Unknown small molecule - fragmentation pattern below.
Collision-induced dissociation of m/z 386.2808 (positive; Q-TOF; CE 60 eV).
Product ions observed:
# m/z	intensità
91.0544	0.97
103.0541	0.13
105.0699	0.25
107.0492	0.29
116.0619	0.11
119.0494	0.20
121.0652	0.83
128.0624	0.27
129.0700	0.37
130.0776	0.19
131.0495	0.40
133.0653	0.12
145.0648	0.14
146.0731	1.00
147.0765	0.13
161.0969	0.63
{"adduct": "[M+H]+", "formula": "C23H35N3O2", "smiles": "COc1ccc(C(NC(=O)CN2CCN(C3CCC3)CC(C)C2)C2CC2)cc1", "name": "2-(4-cyclobutyl-6-methyl-1,4-diazepan-1-yl)-N-[cyclopropyl(4-methoxyphenyl)methyl]acetamide"}
